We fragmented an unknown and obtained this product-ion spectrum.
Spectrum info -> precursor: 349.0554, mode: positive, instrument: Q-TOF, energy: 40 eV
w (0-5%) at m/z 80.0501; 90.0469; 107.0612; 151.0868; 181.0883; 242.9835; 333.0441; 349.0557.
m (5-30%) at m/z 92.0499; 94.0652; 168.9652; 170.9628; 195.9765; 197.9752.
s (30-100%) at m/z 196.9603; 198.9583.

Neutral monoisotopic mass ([M+H]+): 349.0554 - 1.0073 = 348.0481 Da
The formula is C16H17BrN2O2 (+2.3 ppm, RDBE 9).
So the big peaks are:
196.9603 C8H6BrO+, loss of C8H12N2O
195.9765 C8H7BrN+, loss of C8H11NO2
168.9652 C7H6Br+, loss of C9H12N2O2
94.0652 C6H8N+, loss of C10H10BrNO2
92.0499 C6H6N+, loss of C10H12BrNO2
Assign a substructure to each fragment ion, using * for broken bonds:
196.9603 *C(=O)c1ccc(C)cc1Br
168.9652 *c1ccc(C)cc1Br
94.0652 *Cc1cccnc1
92.0499 *Cc1cccnc1
We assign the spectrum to 2-bromo-N-(2-hydroxyethyl)-4-methyl-N-[(pyridin-3-yl)methyl]benzamide, formula C16H17BrN2O2, SMILES Cc1ccc(C(=O)N(CCO)Cc2cccnc2)c(Br)c1.
